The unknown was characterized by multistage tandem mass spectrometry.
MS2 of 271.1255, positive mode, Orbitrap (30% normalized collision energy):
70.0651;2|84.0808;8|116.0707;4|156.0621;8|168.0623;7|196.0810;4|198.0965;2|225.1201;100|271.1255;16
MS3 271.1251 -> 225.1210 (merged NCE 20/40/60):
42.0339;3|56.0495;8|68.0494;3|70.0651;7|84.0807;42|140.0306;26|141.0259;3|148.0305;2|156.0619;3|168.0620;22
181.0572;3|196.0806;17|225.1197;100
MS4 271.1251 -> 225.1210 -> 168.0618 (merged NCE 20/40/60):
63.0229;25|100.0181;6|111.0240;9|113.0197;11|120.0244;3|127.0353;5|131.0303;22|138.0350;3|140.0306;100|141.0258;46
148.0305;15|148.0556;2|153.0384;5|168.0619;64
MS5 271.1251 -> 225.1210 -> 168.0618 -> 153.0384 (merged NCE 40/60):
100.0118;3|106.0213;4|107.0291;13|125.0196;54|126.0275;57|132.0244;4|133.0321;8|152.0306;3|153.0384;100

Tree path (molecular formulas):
C13H17F2N2O2+ -(CH2O2)-> C12H15F2N2+ -(C3H7N)-> C9H8F2N+ -(CH3)-> C8H5F2N+
Q: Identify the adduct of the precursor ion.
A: [M+H]+
Q: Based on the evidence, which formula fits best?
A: C13H16F2N2O2
Q: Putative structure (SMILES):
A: CC(C(=O)O)N1CCN(c2cc(F)ccc2F)CC1
